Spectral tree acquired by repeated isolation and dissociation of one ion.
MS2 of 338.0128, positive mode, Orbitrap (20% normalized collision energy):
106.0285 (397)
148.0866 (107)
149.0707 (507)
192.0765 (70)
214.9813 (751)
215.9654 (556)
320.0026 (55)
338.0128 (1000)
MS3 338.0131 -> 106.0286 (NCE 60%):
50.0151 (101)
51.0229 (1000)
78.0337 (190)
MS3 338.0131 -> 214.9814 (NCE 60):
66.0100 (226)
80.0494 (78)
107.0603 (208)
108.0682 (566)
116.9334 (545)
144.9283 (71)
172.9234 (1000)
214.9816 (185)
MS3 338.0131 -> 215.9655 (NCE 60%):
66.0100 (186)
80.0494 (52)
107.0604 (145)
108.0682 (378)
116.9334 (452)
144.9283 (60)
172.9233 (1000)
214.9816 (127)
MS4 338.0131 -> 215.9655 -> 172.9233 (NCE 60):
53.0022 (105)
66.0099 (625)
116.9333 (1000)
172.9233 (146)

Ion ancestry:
C13H13BrN3O3+ -(C7H9BrN2O2)-> C6H4NO+
C13H13BrN3O3+ -(C6H5NO2)-> C7H8BrN2O+
C13H13BrN3O3+ -(C6H6N2O)-> C7H7BrNO2+ -(C2H5N)-> C5H2BrO2+
{"adduct": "[M+H]+", "formula": "C13H12BrN3O3", "smiles": "O=C(NCCNC(=O)c1ccc(Br)o1)c1cccnc1"}
